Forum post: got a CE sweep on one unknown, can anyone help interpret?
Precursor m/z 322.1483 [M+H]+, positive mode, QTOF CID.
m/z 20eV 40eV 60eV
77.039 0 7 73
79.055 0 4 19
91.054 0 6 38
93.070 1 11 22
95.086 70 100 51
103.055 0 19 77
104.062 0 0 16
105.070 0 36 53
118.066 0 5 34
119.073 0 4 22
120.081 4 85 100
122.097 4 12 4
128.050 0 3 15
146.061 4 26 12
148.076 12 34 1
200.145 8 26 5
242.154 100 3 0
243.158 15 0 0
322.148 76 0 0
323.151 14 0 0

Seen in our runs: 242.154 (C16H20NO+) tops the low-energy scan, 120.081 (C8H10N+) tops the high-energy scan.
formula: C17H23NO3S
name: 2-(cyclohex-1-en-1-yl)-N-[3-(methanesulfonylmethyl)-2-methylphenyl]acetamide
smiles: Cc1c(CS(C)(=O)=O)cccc1NC(=O)CC1=CCCCC1
